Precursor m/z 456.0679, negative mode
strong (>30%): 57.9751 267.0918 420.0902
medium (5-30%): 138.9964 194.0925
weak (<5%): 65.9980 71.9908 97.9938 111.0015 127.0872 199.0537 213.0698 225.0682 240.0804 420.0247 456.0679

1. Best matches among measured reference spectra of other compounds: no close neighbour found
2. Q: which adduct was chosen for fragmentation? [M+Cl]-
3. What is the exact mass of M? 421.0975
4. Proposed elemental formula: C18H20ClN5O3S
5. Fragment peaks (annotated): 420.0902 C18H19ClN5O3S-, 267.0918 C11H15N4O2S-
6. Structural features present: amide; urea; benzene ring; piperidine; thiazole; aryl chloride
7. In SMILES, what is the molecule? c1sc(NC(=O)Nc2ccc(Cl)cc2)nc1CC(=O)N1CCC(C(N)=O)CC1
8. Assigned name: 1-[2-(2-{[(4-CHLOROPHENYL)CARBAMOYL]AMINO}-1,3-THIAZOL-4-YL)ACETYL]PIPERIDINE-4-CARBOXAMIDE
9. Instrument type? Orbitrap ID-X
10. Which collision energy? stepped or merged NCE 15/20/60
